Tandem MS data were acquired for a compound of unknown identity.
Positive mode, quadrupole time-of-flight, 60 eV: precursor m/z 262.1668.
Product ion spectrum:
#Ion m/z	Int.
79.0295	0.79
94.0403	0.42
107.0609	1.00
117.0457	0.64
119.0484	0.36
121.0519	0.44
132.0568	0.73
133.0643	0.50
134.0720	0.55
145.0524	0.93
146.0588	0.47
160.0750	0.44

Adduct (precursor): [M+H]+. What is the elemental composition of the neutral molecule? C13H19N5O. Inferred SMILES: c1(NCC(C)N2CCOCC2C)nccnc1C#N. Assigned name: 3-{[2-(3-methylmorpholin-4-yl)propyl]amino}pyrazine-2-carbonitrile.
